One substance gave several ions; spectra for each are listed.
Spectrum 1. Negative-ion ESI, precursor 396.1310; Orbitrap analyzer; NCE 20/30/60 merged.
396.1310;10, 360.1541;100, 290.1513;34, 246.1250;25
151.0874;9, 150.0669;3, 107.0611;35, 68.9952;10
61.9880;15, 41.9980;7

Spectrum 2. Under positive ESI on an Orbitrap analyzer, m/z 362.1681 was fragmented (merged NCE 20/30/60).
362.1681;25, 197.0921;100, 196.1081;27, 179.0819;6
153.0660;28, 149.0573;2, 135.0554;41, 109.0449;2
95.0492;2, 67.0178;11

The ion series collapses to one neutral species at 361.1616 from 396.1310 as [M+Cl]-, 361.1608 from 362.1681 as [M+H]+.
FORMULA: C16H22F3N3O3
FRAGMENTS: from the [M+Cl]- precursor, 360.1541 C16H21F3N3O3-, 290.1513 C15H20N3O3-, 246.1250 C13H16N3O2-, 107.0611 C6H7N2-, 68.9952 CF3-
SMILES: CC1Cc2c(C(=O)NC3CCC(O)(C(F)(F)F)CC3)n[nH]c2C(C)O1
